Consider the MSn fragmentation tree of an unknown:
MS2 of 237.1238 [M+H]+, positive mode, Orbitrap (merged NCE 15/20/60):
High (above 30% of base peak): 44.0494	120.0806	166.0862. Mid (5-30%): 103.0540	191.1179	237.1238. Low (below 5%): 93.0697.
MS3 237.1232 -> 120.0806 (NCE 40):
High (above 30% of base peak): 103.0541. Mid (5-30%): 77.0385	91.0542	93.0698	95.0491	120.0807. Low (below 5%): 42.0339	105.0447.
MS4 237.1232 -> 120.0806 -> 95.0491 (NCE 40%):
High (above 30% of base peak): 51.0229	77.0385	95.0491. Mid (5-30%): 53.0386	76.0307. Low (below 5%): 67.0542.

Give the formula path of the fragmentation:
C12H17N2O3+ -(C4H7NO3)-> C8H10N+
From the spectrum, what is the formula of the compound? C12H16N2O3. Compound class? Organic acids and derivatives > Carboxylic acids and derivatives > Amino acids, peptides, and analogues. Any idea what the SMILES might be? C(C)(N)C(=O)NC(Cc1ccccc1)C(=O)O. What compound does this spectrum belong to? Ala-phe.
